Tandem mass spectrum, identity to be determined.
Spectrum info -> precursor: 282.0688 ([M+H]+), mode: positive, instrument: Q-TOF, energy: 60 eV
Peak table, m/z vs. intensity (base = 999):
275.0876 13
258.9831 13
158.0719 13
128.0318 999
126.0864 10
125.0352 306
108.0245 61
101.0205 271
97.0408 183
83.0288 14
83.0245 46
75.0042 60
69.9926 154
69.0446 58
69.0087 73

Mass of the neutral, [M+H]+ basis: 282.0688 - 1.0073 = 281.0615 Da
Formula: C12H9F2N3O3, +1.2 ppm, RDBE 9 (one of 40 candidates at 10 ppm).
Which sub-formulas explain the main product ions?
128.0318 C6H4F2N+, loss of C6H6N2O3
108.0245 C6H3FN+, loss of C6H7FN2O3
83.0245 C3H3N2O+, loss of C9H7F2NO2
69.9926 C2NO2+, loss of C10H10F2N2O
69.0446 C3H5N2+, loss of C9H5F2NO3
69.0087 C2HN2O+, loss of C10H9F2NO2
Fragmentation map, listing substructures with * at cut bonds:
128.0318 *Nc1ccc(F)c(F)c1
83.0245 *Nc1cc(*)on1
Identified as n1oc(C)cc1NC(=O)C(=O)Nc1ccc(F)c(F)c1 (molecular formula C12H9F2N3O3).
